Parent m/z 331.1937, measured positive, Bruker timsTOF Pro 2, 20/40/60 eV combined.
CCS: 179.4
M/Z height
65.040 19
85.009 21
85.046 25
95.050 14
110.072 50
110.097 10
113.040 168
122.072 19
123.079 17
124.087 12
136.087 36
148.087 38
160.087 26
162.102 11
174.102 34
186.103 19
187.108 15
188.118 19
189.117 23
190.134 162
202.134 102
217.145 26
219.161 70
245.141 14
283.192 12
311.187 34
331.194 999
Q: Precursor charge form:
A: [M+H]+
Q: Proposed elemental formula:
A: C18H23FN4O
Q: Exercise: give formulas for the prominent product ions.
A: 311.187 C18H23N4O+, 202.134 C12H16N3+, 190.134 C11H16N3+, 174.102 C10H12N3+, 148.087 C8H10N3+, 136.087 C7H10N3+, 113.040 C6H6FO+, 110.072 C5H8N3+
Q: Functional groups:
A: amide; pyrrolidine
Q: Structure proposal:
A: O=C(C(F)=C1CCC1)N1CC(c2nc(C3CC3)n[nH]2)C(C2CC2)C1
